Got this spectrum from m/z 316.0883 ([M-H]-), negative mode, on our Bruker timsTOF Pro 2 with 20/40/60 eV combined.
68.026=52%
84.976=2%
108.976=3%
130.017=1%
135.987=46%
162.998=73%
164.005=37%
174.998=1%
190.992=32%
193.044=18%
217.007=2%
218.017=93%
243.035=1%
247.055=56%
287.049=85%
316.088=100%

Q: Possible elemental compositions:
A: C12H9F2N9 (+2.1 ppm), C14H15N5O2S (+2.9 ppm), C8H18Cl2FN7O (+6.9 ppm), C7H18ClFN7O2P (+7.4 ppm); 58 CHNOPSFCl formulas within 10 ppm
Q: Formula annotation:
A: C14H15N5O2S
Q: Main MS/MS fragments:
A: 287.049 C12H9N5O2S-, 247.055 C12H11N2O2S-, 162.998 C7H3N2OS-
Q: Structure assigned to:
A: N-(6-ethoxy-1,3-benzothiazol-2-yl)-3-(1H-1,2,4-triazol-1-yl)propanamide
Q: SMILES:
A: CCOc1ccc2nc(NC(=O)CCn3cncn3)sc2c1
